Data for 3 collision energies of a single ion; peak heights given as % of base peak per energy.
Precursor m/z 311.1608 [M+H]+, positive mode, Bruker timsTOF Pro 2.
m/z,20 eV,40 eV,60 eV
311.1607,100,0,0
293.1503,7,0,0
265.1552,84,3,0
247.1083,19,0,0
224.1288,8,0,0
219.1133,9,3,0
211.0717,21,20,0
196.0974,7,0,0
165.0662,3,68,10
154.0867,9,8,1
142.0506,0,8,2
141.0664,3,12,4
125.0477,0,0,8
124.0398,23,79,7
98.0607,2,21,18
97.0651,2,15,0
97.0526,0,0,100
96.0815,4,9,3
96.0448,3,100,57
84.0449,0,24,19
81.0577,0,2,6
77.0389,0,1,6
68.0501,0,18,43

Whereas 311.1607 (C15H23N2O5+) is the most intense fragment under gentle conditions, 97.0526 (C5H7NO+) prevails under harsh ones.
1. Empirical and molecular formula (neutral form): C15H22N2O5
2. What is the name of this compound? 1-(2,4-dimethyl-1,3-oxazole-5-amido)-3-ethoxy-2,2-dimethylcyclobutane-1-carboxylic acid
3. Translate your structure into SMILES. CCOC1CC(NC(=O)c2oc(C)nc2C)(C(=O)O)C1(C)C
